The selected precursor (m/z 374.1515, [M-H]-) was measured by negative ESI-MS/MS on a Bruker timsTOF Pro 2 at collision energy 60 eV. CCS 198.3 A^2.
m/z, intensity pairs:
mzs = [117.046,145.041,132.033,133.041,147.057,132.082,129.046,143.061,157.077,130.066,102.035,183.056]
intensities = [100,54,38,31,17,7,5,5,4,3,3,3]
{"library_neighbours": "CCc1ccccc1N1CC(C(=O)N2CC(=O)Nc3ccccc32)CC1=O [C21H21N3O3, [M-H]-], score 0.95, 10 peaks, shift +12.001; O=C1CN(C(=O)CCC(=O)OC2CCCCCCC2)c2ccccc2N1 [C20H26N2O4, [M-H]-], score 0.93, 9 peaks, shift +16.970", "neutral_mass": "375.1583", "formula": "C22H21N3O3", "fragments": "147.057 C8H7N2O-; 145.041 C8H5N2O-; 133.041 C7H5N2O-; 132.033 C7H4N2O-; 117.046 C7H5N2-", "smiles": "c12ccccc1N(C(=O)C1CC(=O)N(c3ccc4c(c3)CCC4)C1)CC(=O)N2"}
